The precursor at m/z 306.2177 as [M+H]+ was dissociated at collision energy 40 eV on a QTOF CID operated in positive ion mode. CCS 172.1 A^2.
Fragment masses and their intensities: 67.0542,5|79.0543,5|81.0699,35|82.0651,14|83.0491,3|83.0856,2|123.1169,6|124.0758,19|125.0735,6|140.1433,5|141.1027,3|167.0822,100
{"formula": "C17H27N3O2", "smiles": "C(Cc1c(C)noc1C)NC(=O)NC1CC1C1CCCCC1", "name": "3-[(1R,2S)-2-cyclohexylcyclopropyl]-1-[2-(3,5-dimethyl-1,2-oxazol-4-yl)ethyl]urea"}
